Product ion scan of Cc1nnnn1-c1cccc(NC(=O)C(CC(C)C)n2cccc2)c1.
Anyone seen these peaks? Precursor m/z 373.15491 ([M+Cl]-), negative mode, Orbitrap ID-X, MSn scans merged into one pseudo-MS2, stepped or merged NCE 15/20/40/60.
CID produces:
66.03446 15
104.03746 3
131.04845 3
145.06411 22
146.07193 14
158.03549 12
172.05112 12
309.17182 5
337.17806 100
373.15526 2
